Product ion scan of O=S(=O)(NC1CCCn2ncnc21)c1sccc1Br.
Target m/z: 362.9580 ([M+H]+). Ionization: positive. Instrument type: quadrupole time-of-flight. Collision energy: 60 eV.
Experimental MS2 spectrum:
s [>30%]: 122.0733 122.0691 68.0500 [C4H6N+]. m [5-30%]: 176.9018 160.9063 [C4H2BrS+] 95.0612 [C5H7N2+] 78.0322 69.0465.
CCS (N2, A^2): 163.8
